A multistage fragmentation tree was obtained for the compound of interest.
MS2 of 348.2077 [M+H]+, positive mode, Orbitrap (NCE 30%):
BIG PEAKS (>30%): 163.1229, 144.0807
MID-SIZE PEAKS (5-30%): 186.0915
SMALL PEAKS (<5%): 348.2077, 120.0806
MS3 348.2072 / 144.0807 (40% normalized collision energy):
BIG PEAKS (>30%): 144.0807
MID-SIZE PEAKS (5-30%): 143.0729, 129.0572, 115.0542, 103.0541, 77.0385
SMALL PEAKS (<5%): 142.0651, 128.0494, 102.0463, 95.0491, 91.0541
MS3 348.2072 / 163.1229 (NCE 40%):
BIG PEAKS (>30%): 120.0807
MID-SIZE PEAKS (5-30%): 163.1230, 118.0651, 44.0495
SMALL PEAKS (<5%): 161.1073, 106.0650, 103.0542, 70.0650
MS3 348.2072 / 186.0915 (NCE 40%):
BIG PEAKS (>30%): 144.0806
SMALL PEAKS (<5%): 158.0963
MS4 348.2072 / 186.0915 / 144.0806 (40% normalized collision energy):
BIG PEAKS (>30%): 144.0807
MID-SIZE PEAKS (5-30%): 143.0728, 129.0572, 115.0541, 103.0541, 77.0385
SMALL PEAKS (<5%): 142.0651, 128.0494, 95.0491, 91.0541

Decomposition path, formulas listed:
C22H26N3O+, minus C12H16N2O gives C10H10N+
C22H26N3O+, minus C12H11NO gives C10H15N2+
C22H26N3O+, minus C10H14N2 gives C12H12NO+, minus C2H2O gives C10H10N+
FORMULA	C22H25N3O
SMILES	Cn1ccc2cc(CCC(=O)N3CCN(c4ccccc4)CC3)ccc21
NAME	3-(1-METHYL-1H-INDOL-5-YL)-1-(4-PHENYLPIPERAZIN-1-YL)PROPAN-1-ONE
